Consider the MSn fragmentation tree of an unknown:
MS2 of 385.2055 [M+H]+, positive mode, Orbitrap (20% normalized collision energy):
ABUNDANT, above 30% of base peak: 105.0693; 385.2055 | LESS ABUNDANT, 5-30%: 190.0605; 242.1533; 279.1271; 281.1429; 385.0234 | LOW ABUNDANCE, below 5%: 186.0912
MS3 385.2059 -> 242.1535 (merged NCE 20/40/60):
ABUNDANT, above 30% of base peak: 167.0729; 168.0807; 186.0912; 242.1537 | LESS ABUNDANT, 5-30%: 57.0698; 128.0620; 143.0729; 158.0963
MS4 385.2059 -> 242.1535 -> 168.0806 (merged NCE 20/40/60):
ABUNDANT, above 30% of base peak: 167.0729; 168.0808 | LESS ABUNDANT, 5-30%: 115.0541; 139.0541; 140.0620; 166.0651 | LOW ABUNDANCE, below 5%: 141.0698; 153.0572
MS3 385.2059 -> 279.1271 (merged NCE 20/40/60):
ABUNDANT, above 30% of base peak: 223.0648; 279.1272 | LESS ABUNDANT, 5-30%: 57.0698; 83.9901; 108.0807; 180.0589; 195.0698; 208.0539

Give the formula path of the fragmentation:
C21H29N4OS+ -(C8H10)-> C13H19N4OS+
formula	C21H28N4OS
smiles	Cc1ccc(CN(Cc2cc(=O)n3nc(C(C)C)sc3n2)CC(C)C)cc1
